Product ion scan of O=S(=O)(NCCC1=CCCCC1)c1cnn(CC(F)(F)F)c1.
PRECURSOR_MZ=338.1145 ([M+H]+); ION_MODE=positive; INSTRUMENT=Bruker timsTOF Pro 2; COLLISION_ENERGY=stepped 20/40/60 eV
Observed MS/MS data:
67.0547|4 83.0111|6 109.1014|14
110.0217|39 212.9941|100 242.0209|64
338.1152|10
